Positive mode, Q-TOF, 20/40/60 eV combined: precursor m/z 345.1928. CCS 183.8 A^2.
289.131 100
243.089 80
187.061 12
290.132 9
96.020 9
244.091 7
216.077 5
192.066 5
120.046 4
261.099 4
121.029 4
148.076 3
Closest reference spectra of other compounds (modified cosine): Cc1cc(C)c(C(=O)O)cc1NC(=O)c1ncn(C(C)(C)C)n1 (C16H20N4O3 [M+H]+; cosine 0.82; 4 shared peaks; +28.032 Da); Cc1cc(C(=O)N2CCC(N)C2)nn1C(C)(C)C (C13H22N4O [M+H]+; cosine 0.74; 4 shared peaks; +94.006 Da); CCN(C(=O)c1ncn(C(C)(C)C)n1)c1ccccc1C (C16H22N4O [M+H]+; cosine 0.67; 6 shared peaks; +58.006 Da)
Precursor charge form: [M+H]+
Monoisotopic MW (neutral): 344.1848
Write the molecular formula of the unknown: C18H24N4O3
Annotated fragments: 289.131 C14H17N4O3+, 261.099 C12H13N4O3+, 243.089 C12H11N4O2+, 192.066 C10H10NO3+, 96.020 C3H2N3O+
What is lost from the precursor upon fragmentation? C4H8 (butene) to 289.131
Q: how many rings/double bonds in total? 9
Report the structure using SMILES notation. CCOC(=O)c1cccc(N(CC)C(=O)c2ncn(C(C)(C)C)n2)c1
